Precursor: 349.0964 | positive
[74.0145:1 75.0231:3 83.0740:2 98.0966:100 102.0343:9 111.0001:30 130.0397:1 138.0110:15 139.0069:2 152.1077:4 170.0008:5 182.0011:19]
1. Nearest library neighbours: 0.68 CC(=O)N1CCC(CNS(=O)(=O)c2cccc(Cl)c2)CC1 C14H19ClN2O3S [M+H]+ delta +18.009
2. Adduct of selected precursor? [M+H-NH3]+
3. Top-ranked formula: C17H20ClN3O4
4. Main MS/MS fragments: 182.0011 C8H5ClNO2+; 170.0008 C7H5ClNO2+; 152.1077 C9H14NO+; 138.0110 C7H5ClN+; 102.0343 C7H4N+; 98.0966 C6H12N+
5. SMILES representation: CN(C(=O)CCn1c(=O)oc2cc(Cl)ccc21)C1(C(N)=O)CCCC1
6. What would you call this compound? 1-[3-(6-chloro-2-oxo-2,3-dihydro-1,3-benzoxazol-3-yl)-N-methylpropanamido]cyclopentane-1-carboxamide
7. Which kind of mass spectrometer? Bruker timsTOF Pro 2
8. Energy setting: 60 eV
9. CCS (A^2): 242.8
